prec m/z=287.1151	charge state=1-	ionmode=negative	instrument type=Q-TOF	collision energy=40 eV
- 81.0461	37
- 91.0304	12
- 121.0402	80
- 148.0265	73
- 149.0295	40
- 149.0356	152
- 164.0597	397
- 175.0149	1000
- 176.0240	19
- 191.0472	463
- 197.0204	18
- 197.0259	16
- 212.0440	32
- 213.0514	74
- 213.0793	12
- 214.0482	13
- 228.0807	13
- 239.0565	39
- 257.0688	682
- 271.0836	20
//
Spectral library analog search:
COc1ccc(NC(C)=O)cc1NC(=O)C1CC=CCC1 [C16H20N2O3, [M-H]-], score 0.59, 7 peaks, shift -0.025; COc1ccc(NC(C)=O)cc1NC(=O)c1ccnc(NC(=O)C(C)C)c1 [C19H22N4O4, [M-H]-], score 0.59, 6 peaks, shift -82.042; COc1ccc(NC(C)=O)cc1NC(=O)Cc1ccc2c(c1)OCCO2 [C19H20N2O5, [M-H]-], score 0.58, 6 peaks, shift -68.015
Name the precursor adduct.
[M-H]-
Formula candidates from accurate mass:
C14H16N4O3 (+0.5 ppm), C7H22ClN6O2P (-2.3 ppm), C11H22F2O4S (+5.9 ppm), C14H16F4N2 (-9.0 ppm); 30 CHNOPSFCl formulas within 10 ppm
Molecular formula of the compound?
C14H16N4O3
Parent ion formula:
C14H15N4O3-
MS2 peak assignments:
257.0688 C12H9N4O3-, 191.0472 C9H7N2O3-, 164.0597 C8H8N2O2-
List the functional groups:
amide; methoxy; benzene ring; pyrazole
Propose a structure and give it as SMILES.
COc1ccc(NC(C)=O)cc1NC(=O)c1cnn(C)c1
